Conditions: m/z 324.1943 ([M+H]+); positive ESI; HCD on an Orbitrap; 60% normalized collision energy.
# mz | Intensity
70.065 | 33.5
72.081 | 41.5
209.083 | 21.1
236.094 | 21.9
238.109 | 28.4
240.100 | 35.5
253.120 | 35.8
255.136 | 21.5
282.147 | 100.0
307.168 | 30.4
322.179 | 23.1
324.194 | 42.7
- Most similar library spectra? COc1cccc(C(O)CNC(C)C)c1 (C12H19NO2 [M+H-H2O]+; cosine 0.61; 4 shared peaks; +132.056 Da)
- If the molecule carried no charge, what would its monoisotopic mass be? 323.1858
- MolecularFormula: C17H21N7
- Assign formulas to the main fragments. 282.147 C14H16N7+; 253.120 C13H13N6+; 72.081 C4H10N+
- Neutral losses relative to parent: C4H9N (pyrrolidine) to 253.120
- Which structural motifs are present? nitrile, pyridine, pyrrolidine
- SMILES: N#Cc1c(N2CCCC2)nc(N)c2c(N)nc(N3CCCC3)cc12
